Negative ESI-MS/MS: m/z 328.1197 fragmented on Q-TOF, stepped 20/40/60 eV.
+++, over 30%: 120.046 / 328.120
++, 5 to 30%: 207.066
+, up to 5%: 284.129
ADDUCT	[M-H]-
FORMULA	C18H19NO5
FRAGMENTS	207.066 C11H11O4-; 120.046 C7H6NO-
SMILES	O(C)c1ccc(C(CC(=O)O)NC(=O)c2ccccc2)cc1OC
NAME	3-(3,4-dimethoxyphenyl)-3-(phenylformamido)propanoic acid
